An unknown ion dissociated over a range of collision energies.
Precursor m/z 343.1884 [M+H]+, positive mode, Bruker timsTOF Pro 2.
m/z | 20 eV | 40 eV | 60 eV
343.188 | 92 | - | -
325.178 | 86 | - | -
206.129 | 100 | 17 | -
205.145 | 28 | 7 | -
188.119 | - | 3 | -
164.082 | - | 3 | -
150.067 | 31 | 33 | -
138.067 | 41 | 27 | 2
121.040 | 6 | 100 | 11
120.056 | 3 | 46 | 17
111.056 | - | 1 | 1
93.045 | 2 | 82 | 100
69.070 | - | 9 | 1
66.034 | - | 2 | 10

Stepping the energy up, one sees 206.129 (C11H16N3O+) lose its lead to 93.045 (C5H5N2+).
fragments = 325.178 C17H21N6O+; 206.129 C11H16N3O+; 205.145 C11H17N4+; 150.067 C7H8N3O+; 138.067 C6H8N3O+; 121.040 C6H5N2O+; 120.056 C6H6N3+; 93.045 C5H5N2+
formula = C17H22N6O2
smiles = Cc1cnc(C(=O)NCC(NC(=O)c2cnc(C)cn2)C(C)C)cn1
name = 5-methyl-N-{3-methyl-1-[(5-methylpyrazin-2-yl)formamido]butan-2-yl}pyrazine-2-carboxamide
